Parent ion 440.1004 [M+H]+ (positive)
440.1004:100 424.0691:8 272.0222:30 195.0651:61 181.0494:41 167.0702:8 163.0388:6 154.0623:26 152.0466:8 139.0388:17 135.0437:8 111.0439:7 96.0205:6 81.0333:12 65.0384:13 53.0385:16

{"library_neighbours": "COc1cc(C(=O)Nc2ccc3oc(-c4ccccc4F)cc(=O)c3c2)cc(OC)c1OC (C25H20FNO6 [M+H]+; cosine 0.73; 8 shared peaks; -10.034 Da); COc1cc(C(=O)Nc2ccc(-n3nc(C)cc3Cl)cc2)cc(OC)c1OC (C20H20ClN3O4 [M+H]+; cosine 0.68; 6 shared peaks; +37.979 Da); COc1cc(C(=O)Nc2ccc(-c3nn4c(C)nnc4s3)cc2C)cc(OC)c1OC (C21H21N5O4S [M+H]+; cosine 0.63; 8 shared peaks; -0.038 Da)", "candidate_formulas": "C22H18ClN3O5 (-0.9 ppm), C15H23ClFN5O3S2 (+3.7 ppm), C11H19ClF4N7O3P (+4.5 ppm); 133 CHNOPSFCl formulas within 5 ppm", "formula": "C22H18ClN3O5", "smiles": "COc1cc(C(=O)Nc2ccc(Cl)c(-c3nc4ncccc4o3)c2)cc(OC)c1OC", "name": "N-(4-chloro-3-[1,3]oxazolo[4,5-b]pyridin-2-ylphenyl)-3,4,5-trimethoxybenzamide", "instrument": "Orbitrap ID-X, MSn scans merged into one pseudo-MS2", "collision_energy": "stepped or merged NCE 20/40/45/60"}
